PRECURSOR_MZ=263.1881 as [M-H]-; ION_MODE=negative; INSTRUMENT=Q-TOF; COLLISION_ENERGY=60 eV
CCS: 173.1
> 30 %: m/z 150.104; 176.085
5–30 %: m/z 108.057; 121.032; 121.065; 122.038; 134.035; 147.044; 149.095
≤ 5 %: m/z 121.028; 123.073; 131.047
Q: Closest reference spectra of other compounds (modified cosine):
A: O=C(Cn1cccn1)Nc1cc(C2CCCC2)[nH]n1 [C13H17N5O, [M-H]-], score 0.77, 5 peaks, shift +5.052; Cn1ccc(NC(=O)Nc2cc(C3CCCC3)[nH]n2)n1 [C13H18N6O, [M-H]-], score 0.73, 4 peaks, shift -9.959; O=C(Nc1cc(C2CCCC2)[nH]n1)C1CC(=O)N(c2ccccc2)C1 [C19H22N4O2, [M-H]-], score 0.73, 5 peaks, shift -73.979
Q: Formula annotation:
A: C14H24N4O
Q: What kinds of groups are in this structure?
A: amide, tertiary amine, pyrazole
Q: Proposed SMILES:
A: CCN(CC)CC(=O)Nc1cc(C2CCCC2)[nH]n1
